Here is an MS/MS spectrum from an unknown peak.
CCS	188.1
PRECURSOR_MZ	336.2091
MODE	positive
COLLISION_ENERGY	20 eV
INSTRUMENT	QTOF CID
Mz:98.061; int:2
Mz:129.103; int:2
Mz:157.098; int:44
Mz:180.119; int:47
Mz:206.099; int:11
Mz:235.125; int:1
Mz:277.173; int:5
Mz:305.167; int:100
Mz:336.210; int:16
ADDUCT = [M+H]+
NEUTRAL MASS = 335.2009
PRECURSOR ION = C18H27FN3O2+
FRAGMENTS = 305.167 C17H22FN2O2+, 180.119 C11H15FN+, 157.098 C7H13N2O2+
NEUTRAL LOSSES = CH5N (methylamine) to 305.167
FORMULA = C18H26FN3O2
RDBE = 7
GROUPS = amide; urea; benzene ring; piperidine; aryl fluoride
SMILES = CNC(=O)C(C)(C)CNC(=O)N1CCC(c2cccc(F)c2)CC1
